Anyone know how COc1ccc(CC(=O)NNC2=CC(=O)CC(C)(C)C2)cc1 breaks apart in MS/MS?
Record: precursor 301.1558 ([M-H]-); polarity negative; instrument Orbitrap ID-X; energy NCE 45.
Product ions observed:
41.9980 530
81.0215 53
122.0600 61
132.0209 63
137.0840 56
138.0916 999
147.0444 80
148.0396 164
153.1024 464
179.0816 110
301.1545 188
